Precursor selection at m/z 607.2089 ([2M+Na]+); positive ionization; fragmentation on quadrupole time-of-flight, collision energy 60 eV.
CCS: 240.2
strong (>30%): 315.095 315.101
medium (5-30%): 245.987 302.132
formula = C14H17ClN4O
